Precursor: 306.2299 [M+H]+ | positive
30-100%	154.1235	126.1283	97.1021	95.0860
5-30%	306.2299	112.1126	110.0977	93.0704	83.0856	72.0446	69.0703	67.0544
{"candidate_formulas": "C13H28FN5O2 (-0.3 ppm), C15H32ClN3O (-2.5 ppm), C16H27N5O (+3.5 ppm), C13H31N5OS (-7.6 ppm); 7 CHNOPSFCl formulas within 10 ppm", "formula": "C16H27N5O", "precursor_ion": "C16H28N5O+", "smiles": "C(NC(=O)Cn1nnnc1C1CCCCC1)C1CCCCC1", "name": "2-(5-cyclohexyl-1H-1,2,3,4-tetrazol-1-yl)-N-(cyclohexylmethyl)acetamide", "instrument": "Bruker timsTOF Pro 2", "collision_energy": "40 eV", "ccs": "187.4"}
